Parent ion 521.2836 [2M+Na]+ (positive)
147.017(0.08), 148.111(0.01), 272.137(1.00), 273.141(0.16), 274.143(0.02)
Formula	C13H19N3O2
Fragments	272.137 C13H19N3NaO2+, 147.017 C5H4N2NaO2+
Smiles	Cc1cc(NC(=O)N2CCC3(CCC3)CC2)no1
Instrument	Bruker timsTOF Pro 2
Collision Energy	20/40/60 eV combined
Ccs	244.3
